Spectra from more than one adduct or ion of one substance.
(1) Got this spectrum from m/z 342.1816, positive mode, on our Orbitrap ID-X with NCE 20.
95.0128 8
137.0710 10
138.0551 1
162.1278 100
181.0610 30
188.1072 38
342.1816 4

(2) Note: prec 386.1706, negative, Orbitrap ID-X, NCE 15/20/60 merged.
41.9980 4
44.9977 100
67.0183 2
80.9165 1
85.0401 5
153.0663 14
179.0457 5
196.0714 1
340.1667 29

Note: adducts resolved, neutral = 341.1743 from 342.1816 as [M+H]+, 341.1724 from 386.1706 as [M+HCOO]-.
1. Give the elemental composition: C19H23N3O3
2. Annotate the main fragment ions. from the [M+H]+ precursor, 188.1072 C12H14NO+; 181.0610 C8H9N2O3+; 162.1278 C11H16N+; 137.0710 C7H9N2O+; 95.0128 C5H3O2+
3. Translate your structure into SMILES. O=C(NCCNC(=O)N1CCCC1Cc1ccccc1)c1ccco1
